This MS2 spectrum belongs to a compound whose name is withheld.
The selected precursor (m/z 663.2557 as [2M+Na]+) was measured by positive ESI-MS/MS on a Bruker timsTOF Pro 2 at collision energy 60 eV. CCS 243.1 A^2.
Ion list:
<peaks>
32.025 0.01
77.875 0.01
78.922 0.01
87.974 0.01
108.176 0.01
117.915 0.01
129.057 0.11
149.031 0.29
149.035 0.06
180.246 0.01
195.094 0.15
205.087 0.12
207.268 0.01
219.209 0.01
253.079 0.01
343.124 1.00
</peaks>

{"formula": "C17H18F2N2O2", "smiles": "Cc1ocnc1C(=O)NC1(c2ccc(F)cc2F)CCCCC1", "name": "N-[1-(2,4-difluorophenyl)cyclohexyl]-5-methyl-1,3-oxazole-4-carboxamide"}
